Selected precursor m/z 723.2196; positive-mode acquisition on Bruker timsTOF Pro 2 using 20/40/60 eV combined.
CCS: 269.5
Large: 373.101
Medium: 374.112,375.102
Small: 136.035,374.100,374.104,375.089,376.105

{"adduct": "[2M+Na]+", "formula": "C16H19ClN4O3", "smiles": "COc1cc(-c2cn(CC(=O)NC3CCOCC3)nn2)ccc1Cl"}
